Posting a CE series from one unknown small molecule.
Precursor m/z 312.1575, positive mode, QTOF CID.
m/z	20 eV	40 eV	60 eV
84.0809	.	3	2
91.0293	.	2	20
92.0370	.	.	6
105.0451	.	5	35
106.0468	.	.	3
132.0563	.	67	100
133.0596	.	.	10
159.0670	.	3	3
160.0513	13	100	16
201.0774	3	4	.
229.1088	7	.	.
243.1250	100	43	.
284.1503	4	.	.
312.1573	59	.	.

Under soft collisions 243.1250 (C13H15N4O+) leads; under hard collisions 132.0563 (C7H6N3+) leads.
Adduct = [M+H]+
Fragments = 243.1250 C13H15N4O+, 160.0513 C8H6N3O+, 132.0563 C7H6N3+, 105.0451 C6H5N2+, 91.0293 C5H3N2+
Formula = C15H17N7O
Smiles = c1(C)nc2c(C(=O)N3CCCC3Cn3ccnn3)ccnc2[nH]1
